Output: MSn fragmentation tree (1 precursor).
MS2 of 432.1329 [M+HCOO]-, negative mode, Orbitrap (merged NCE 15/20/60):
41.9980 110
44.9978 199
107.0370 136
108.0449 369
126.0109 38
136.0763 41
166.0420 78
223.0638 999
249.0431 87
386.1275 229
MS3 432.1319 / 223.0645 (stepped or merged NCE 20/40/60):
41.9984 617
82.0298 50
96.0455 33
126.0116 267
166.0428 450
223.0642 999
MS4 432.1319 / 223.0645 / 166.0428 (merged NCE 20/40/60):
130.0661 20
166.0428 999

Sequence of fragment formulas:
C21H23ClN3O5-, minus C10H11NO4 gives C11H12ClN2O-, minus C2H3NO gives C9H9ClN-
{"formula": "C20H22ClN3O3", "smiles": "c1cccc(OCC)c1NC(=O)NCC1CC(=O)N(c2ccc(Cl)cc2)C1"}
